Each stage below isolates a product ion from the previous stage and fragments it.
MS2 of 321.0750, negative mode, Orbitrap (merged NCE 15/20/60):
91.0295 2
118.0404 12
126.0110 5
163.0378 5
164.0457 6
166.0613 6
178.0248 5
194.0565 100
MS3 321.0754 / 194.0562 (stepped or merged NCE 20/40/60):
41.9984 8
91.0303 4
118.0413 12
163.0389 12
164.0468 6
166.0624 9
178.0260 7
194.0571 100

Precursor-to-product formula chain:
C14H14ClN4O3-, minus C6H6ClN gives C8H8N3O3-
Adduct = [M-H]-
Formula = C14H15ClN4O3
Smiles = COCc1cc(=O)n(CC(=O)Nc2ccc(Cl)cc2)c(N)n1
Name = 2-[2-AMINO-4-(METHOXYMETHYL)-6-OXO-1,6-DIHYDROPYRIMIDIN-1-YL]-N-(4-CHLOROPHENYL)ACETAMIDE
